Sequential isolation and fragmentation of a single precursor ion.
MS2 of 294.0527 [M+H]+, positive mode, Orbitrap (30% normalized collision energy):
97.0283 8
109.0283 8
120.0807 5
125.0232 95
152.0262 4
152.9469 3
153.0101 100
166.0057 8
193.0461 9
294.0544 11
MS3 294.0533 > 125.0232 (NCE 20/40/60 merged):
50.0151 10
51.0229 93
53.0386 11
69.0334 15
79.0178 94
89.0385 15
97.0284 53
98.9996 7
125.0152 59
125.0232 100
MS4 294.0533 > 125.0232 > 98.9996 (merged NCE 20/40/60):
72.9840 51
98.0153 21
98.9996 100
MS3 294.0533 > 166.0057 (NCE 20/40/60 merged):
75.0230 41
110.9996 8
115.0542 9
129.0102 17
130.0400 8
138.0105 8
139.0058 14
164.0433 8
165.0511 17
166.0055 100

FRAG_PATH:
C14H13ClNO4+ -(C8H8ClNO)-> C6H5O3+
C14H13ClNO4+ -(C6H8O3)-> C8H5ClNO+
Question: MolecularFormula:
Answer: C14H12ClNO4
Question: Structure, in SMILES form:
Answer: Cc1cc(Cl)ccc1C(=O)NCc1ccc(C(=O)O)o1
